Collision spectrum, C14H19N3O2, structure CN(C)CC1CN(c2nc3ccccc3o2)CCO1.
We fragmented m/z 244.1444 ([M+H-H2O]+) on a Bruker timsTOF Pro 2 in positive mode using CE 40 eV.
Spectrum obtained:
90.034:35 117.045:75 144.057:3 145.040:100 146.060:6 188.082:28
Ion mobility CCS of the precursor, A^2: 156.1
